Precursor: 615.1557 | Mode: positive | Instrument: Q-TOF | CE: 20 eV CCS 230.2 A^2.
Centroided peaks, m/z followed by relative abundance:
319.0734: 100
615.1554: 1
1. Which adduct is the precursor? [2M+Na]+
2. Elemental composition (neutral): C13H16N2O4S
